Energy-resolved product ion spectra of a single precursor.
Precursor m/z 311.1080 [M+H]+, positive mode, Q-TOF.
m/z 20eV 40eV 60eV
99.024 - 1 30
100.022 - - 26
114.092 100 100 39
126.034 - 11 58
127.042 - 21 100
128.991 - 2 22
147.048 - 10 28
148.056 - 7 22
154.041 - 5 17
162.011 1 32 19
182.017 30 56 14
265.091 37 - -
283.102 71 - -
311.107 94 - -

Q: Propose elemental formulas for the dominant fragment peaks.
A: 154.041 C9H4N3+; 128.991 C6H3ClF+; 114.092 C6H12NO+
Q: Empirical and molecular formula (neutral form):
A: C14H16ClFN4O
Q: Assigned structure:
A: OC1CCN(Cc2cn(-c3ccc(Cl)cc3F)nn2)CC1
